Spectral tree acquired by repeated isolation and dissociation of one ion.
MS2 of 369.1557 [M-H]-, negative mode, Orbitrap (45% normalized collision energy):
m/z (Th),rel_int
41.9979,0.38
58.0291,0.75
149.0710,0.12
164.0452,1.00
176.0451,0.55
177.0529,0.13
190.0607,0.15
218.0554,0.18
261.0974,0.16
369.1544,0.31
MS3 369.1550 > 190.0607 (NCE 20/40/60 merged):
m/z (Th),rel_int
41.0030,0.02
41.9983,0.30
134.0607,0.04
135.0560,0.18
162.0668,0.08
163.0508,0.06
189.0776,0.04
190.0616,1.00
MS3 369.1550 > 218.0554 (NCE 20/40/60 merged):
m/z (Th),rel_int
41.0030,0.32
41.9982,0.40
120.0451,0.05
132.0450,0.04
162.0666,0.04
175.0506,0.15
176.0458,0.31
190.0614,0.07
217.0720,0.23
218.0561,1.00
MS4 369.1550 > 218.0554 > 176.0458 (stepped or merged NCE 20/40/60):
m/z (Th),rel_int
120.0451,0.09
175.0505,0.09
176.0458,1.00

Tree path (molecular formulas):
C19H21N4O4- -(C10H13NO2)-> C9H8N3O2-
C19H21N4O4- -(C9H13NO)-> C10H8N3O3- -(C2H2O)-> C8H6N3O2-
- Elemental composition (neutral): C19H22N4O4
- Identified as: N-(1-benzyl-2-hydroxy-ethyl)-3-(5-methyl-2,7-dioxo-1,4-dihydropyrazolo[1,5-a]pyrimidin-6-yl)propanamide
- SMILES: O=C(CCc1c(C)[nH]c2cc(=O)[nH]n2c1=O)NC(CO)Cc1ccccc1
